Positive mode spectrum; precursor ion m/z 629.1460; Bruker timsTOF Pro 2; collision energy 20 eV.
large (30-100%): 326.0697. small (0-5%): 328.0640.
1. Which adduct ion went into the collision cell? [2M+Na]+
2. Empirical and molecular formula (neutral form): C13H13N5O2S
